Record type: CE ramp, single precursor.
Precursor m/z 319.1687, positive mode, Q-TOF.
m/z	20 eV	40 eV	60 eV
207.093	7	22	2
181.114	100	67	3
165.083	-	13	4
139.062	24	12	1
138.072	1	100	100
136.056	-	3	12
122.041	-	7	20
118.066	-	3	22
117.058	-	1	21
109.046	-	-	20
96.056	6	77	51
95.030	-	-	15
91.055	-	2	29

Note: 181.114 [C10H14FN2+] is the top peak at low CE, replaced by 138.072 [C8H9FN+] once the energy is high.
- Precursor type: [M+H]+
- What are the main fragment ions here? 207.093 C11H12FN2O+; 181.114 C10H14FN2+; 165.083 C9H10FN2+; 139.062 C5H7N4O+; 138.072 C8H9FN+; 136.056 C8H7FN+; 122.041 C7H5FN+; 118.066 C8H8N+
- State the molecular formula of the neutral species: C15H19FN6O
- Which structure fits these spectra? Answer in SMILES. N1(C(=O)NCc2ncn(C)n2)CCN(c2ccccc2F)CC1
- What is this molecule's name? 4-(2-fluorophenyl)-N-[(1-methyl-1H-1,2,4-triazol-3-yl)methyl]piperazine-1-carboxamide
